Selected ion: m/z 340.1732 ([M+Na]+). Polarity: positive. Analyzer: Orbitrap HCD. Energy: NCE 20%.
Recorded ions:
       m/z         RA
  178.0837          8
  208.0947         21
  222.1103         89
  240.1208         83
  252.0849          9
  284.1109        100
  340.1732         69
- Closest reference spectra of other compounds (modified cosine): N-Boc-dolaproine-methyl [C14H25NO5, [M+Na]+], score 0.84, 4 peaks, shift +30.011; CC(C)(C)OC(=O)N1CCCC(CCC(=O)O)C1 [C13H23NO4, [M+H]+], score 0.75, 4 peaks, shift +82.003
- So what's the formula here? C15H27NO6
- Fragment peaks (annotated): 284.1109 C11H19NNaO6+, 240.1208 C10H19NNaO4+, 222.1103 C10H17NNaO3+
- Can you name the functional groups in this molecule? carboxylic acid; methoxy; carbamate; pyrrolidine
- Putative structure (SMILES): C(C)(C)(C)OC(=O)N1CCCC1C(OCOC)C(C)C(=O)O
- Identify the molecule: Monomethyl auristatin E intermediate-2
